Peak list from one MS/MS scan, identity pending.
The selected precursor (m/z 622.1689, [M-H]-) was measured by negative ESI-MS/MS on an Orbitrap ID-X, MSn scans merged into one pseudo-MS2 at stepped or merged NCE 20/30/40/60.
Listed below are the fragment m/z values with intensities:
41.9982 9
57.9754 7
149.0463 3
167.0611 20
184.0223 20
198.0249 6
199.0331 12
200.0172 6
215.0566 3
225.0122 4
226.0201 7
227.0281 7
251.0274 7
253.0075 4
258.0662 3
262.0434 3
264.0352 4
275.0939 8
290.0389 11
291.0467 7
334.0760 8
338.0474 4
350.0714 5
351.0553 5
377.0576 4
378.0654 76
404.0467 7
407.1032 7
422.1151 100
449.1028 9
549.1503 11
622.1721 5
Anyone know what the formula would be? C29H27F2N7O5S. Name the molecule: Relugolix. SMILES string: CONC(=O)Nc1ccc(-c2sc3c(c2CN(C)C)c(=O)n(-c2ccc(OC)nn2)c(=O)n3Cc2c(F)cccc2F)cc1.
